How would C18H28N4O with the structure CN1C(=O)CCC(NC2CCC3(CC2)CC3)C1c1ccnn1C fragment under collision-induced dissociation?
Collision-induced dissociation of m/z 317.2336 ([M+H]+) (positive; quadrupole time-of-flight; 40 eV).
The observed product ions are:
67.055:5 79.055:10 81.070:14 84.045:5 95.061:31 97.077:7 107.086:8 109.077:10 109.102:49 124.087:12 133.077:14 135.093:5 136.087:26 138.103:15 150.103:100 151.100:12 164.119:16 178.098:64 192.114:6 232.181:10
CCS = 178.6
